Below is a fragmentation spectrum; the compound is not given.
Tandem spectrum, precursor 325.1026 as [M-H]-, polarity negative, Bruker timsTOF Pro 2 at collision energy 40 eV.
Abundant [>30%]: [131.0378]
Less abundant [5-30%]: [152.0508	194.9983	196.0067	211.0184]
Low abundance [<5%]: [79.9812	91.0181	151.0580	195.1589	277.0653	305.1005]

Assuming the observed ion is [M-H]-, M is 325.1026 + 1.0073 = 326.1099 Da.
At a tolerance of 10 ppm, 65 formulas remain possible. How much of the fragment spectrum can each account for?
C15H19FN2O3S -0.5 ppm, 97%
C8H19FN8OS2 -2.6 ppm, 94%
C15H17ClF2N4 -3.4 ppm, 97%
C15H16F2N2O4 +6.3 ppm, 91%
Coverage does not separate C15H19FN2O3S from C15H17ClF2N4; the formula is C15H19FN2O3S (-0.5 ppm, RDBE 7).
Fragment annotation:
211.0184 C8H7N2O3S-, loss of C7H11F
196.0067 C8H6NO3S-, loss of C7H12FN
194.9983 C8H5NO3S-, loss of C7H13FN
131.0378 C8H5NO-, loss of C7H13FNO2S
79.9812 H2NO2S-, loss of C15H16FNO
Substructures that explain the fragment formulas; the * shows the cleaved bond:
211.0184 *NS(=O)(=O)c1ccc(*)c(NC(C)=O)c1
196.0067 *c1ccc(S(*)(=O)=O)cc1NC(C)=O
194.9983 *c1ccc(S(*)(=O)=O)cc1NC(C)=O
131.0378 *c1ccc(*)c(NC(C)=O)c1
This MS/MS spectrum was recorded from CC(=O)Nc1cc(S(=O)(=O)NC2CC2C2CCC2)ccc1F, which has the formula C15H19FN2O3S.
